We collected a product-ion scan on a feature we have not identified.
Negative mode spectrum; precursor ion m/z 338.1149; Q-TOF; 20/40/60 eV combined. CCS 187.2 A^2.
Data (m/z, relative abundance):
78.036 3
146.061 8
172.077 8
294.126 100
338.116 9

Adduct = [M-H]-
Neutral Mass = 339.1219
Precursor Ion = C18H16N3O4-
Neutral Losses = CO2 (carbon dioxide) to 294.126
Formula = C18H17N3O4
Rdbe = 12
Groups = carboxylic acid, amide, lactam, benzene ring, pyridine
Smiles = CC(NC(=O)c1ccc(C(=O)O)nc1)c1ccc2c(c1)CCC(=O)N2
